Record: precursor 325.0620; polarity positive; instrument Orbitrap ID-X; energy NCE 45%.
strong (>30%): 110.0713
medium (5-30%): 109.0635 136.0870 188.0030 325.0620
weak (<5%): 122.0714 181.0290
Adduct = [M+H]+
Candidate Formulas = C14H14Cl2N4O (+0.8 ppm), C10H14F5O4P (-0.8 ppm), C14H16ClF3OS (-4.7 ppm); 51 CHNOPSFCl formulas within 5 ppm
Formula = C14H14Cl2N4O
Fragments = 136.0870 C7H10N3+; 110.0713 C5H8N3+; 109.0635 C5H7N3+
Smiles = CC(C(=O)Nc1cc(Cl)ccc1Cl)N1CCn2ccnc21
